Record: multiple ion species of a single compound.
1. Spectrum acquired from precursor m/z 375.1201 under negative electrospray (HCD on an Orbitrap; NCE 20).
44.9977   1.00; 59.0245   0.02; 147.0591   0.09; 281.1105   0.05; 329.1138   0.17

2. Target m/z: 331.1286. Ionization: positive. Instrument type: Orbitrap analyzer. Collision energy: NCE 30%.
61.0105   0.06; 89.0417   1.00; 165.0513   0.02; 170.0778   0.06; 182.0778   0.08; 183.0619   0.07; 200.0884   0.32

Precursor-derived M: 330.1219 from 375.1201 as [M+HCOO]-, 330.1213 from 331.1286 as [M+H]+.
Question: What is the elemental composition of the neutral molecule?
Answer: C15H20F2N2O2S
Question: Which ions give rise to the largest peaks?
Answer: from the [M+H]+ precursor, 200.0884 C10H12F2NO+, 183.0619 C10H9F2O+, 182.0778 C10H10F2N+, 89.0417 C4H9S+, 61.0105 C2H5S+
Question: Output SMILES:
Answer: CSCC(C)NC(=O)NC1CCOC1c1ccc(F)c(F)c1
